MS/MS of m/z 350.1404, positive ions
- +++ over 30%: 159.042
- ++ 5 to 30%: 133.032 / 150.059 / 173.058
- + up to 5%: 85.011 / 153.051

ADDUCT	[M+H]+
CANDIDATE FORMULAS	C11H17F6N5O (-1.7 ppm), C16H22F3NO2S (+2.3 ppm), C13H24ClN5O2S (-2.3 ppm), C20H25Cl2N (-9.4 ppm); 69 CHNOPSFCl formulas within 10 ppm
FORMULA	C16H22F3NO2S
SMILES	CC(C)(CNC1CCCS(=O)(=O)C1)c1cccc(C(F)(F)F)c1
INSTRUMENT	Bruker timsTOF Pro 2
COLLISION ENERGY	40 eV
CCS	177.1
